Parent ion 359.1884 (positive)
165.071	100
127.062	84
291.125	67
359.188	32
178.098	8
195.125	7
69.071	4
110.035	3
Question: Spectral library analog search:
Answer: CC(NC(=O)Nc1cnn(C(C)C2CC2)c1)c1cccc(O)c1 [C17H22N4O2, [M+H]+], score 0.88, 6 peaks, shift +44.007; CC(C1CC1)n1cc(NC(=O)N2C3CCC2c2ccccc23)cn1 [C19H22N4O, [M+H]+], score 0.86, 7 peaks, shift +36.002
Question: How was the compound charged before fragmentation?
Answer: [M+H]+
Question: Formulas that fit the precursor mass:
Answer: C10H26N6O8 (-0.2 ppm), C19H23FN4O2 (+1.7 ppm), C15H28F2O7 (+2.3 ppm), C14H24ClFN8 (+4.1 ppm), C9H27ClN10OS (+9.1 ppm); 62 CHNOPSFCl formulas within 10 ppm
Question: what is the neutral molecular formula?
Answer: C19H23FN4O2
Question: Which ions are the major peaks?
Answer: 291.125 C14H16FN4O2+; 195.125 C9H15N4O+; 178.098 C9H12N3O+; 165.071 C10H10FO+; 127.062 C4H7N4O+; 110.035 C4H4N3O+; 69.071 C5H9+
Question: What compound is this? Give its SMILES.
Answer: CC(C1CC1)n1cc(NC(=O)NC2CCCOc3cc(F)ccc32)cn1
Question: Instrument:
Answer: Bruker timsTOF Pro 2
Question: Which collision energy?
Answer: 20 eV
Question: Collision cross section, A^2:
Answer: 196.5
